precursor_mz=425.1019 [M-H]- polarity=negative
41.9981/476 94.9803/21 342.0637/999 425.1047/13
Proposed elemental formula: C21H19ClN4O4
Can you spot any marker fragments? 41.9981 = cyanate
Assign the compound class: Quinolines and derivatives / Quinoline carboxamides
Chemical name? Lenvatinib
Can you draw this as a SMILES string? COc1cc2nccc(Oc3ccc(NC(=O)NC4CC4)c(Cl)c3)c2cc1C(N)=O
MS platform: Orbitrap ID-X
Collision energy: stepped or merged NCE 15/20/60
